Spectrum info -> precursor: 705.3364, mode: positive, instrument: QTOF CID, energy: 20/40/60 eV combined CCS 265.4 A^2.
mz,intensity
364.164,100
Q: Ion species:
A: [2M+Na]+
Q: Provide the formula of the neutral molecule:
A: C19H23N3O3
Q: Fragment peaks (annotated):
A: 364.164 C19H23N3NaO3+
